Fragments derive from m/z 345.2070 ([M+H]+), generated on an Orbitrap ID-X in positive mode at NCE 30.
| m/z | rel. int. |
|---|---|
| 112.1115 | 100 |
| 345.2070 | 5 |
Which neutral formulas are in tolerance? C22H24N4 (-1.1 ppm), C9H29ClN10S (+3.3 ppm), C15H30F2O6 (-3.8 ppm); 17 CHNOPSFCl formulas within 5 ppm. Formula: C22H24N4. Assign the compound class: Organoheterocyclic compounds / Azoles. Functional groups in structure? tertiary amine, benzene ring, piperidine, imidazole. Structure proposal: c1ccc(-c2cn3c4ccccc4nc3n2CCN2CCCCC2)cc1.
